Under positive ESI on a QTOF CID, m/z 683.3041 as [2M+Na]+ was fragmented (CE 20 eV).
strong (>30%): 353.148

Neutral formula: C18H22N2O4. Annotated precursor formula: C36H44N4NaO8+. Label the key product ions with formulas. 353.148 C18H22N2NaO4+.
